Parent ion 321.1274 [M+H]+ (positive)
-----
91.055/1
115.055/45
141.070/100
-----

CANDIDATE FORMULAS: C16H20N2O3S (+2.1 ppm), C14H22FO5P (+3.9 ppm), C17H13FN6 (+4.8 ppm); 55 CHNOPSFCl formulas within 10 ppm
FORMULA: C16H20N2O3S
RDBE: 8
GROUPS: sulfone, urea, benzene ring
SMILES: CN(Cc1cccc2ccccc12)C(=O)NCCS(C)(=O)=O
INSTRUMENT: Bruker timsTOF Pro 2
COLLISION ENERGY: 60 eV
CCS: 170.5
